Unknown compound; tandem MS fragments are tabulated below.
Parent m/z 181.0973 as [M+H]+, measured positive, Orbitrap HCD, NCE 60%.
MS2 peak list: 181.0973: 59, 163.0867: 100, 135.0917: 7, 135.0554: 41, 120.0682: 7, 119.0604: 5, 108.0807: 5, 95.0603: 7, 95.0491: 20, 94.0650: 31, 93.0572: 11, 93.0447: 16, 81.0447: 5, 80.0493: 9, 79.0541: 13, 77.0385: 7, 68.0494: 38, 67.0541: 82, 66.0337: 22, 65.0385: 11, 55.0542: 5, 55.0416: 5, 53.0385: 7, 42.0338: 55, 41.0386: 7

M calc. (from [M+H]+): 181.0973 - 1.0073 = 180.0900 Da
A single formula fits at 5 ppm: C9H12N2O2 (+0.8 ppm; RDBE 5).
Candidate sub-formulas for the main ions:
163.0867 C9H11N2O+, loss of water (H2O)
135.0554 C7H7N2O+, loss of C2H6O
95.0603 C5H7N2+, loss of C4H6O2
93.0572 C6H7N+, loss of C3H6NO2
93.0447 C5H5N2+, loss of C4H8O2
Give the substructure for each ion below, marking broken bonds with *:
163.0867 *C(=O)c1nn(C)c2c1CCCC2
The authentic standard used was 1-METHYL-4,5,6,7-TETRAHYDRO-1H-INDAZOLE-3-CARBOXYLIC ACID, C9H12N2O2, SMILES c12c(C(=O)O)nn(C)c1CCCC2.
